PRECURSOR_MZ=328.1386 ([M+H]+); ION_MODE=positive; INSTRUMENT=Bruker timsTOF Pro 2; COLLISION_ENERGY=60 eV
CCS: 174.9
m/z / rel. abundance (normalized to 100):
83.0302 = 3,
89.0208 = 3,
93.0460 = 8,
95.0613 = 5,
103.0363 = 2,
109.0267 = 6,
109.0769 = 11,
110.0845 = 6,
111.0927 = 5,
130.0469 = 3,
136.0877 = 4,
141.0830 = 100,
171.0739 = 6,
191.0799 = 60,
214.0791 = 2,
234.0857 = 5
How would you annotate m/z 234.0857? C9H11F3N3O+
Neutral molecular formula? C14H16F3N5O
What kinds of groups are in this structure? amide; pyrazole; trifluoromethyl
What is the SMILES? Cc1cnc(C(=O)NC(c2c(C)nn(C)c2C)C(F)(F)F)cn1
